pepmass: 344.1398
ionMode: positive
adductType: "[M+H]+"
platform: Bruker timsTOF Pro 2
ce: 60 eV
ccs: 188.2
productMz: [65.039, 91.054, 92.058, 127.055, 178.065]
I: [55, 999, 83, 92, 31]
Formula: C21H17N3O2
Smiles: c1ccc2c(-c3nc(CC(=O)NCc4ccccc4)no3)cccc2c1
